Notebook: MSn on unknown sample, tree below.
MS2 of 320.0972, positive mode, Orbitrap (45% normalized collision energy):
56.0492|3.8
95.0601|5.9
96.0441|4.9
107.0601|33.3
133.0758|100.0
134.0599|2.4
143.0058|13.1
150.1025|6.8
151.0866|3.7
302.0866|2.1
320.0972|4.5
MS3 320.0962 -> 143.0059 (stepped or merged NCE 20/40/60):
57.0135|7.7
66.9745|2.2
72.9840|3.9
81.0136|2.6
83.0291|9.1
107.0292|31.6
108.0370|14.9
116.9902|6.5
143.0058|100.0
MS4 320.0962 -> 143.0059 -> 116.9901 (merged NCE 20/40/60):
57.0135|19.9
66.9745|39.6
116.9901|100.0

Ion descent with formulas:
C16H16ClFN3O+ -(C9H11N3O)-> C7H5ClF+ -(C2H2)-> C5H3ClF+
1. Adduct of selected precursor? [M+H]+
2. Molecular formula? C16H15ClFN3O
3. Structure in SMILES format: O=C(Cc1c(F)cccc1Cl)NC1CN(c2ccccn2)C1
